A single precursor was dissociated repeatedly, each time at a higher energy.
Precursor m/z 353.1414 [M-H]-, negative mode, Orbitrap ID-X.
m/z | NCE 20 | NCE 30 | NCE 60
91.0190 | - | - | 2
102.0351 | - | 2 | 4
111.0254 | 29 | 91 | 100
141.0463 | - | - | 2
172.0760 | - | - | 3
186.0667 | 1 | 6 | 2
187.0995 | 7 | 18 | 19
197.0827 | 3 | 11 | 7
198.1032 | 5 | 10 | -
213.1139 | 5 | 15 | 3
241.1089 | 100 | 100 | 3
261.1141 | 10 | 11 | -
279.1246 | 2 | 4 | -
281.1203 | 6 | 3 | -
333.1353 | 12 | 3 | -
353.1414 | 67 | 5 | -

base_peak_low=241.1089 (C13H13N4O-); base_peak_high=111.0254 (C6H4FO-)
Formula: C19H19FN4O2
Smiles: CCc1nc(-c2ccccc2NC(=O)C(C)Oc2ccccc2F)n[nH]1
